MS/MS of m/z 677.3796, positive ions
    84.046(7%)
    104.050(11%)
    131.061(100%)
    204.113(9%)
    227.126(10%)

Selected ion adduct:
[2M+H]+
Which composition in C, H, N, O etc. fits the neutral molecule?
C18H22N6O
Key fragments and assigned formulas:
204.113 C11H14N3O+; 131.061 C8H7N2+; 104.050 C7H6N+; 84.046 C4H6NO+
Chemical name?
6-(1-ethyl-1H-pyrazol-5-yl)-5-[({pyrazolo[1,5-a]pyridin-3-yl}methyl)amino]piperidin-2-one
Top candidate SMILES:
CCn1nccc1C1NC(=O)CCC1NCc1cnn2ccccc12
Instrument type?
Bruker timsTOF Pro 2
Which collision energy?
60 eV
Collision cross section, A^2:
248.6
